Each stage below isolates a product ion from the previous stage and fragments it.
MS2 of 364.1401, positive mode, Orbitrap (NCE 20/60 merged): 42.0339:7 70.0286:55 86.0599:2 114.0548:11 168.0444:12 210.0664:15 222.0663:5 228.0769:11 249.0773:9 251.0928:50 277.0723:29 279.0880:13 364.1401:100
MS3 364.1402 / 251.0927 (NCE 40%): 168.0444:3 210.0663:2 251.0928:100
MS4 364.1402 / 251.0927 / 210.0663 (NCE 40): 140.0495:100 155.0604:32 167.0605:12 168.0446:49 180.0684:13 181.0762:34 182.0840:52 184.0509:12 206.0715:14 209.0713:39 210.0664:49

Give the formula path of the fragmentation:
C19H18N5O3+, minus C5H7NO2 gives C14H11N4O+, minus C2H3N gives C12H8N3O+
adduct: [M+H]+
formula: C19H17N5O3
name: Serabelisib
smiles: Nc1nc2cc(-c3ccc4ncc(C(=O)N5CCOCC5)n4c3)ccc2o1
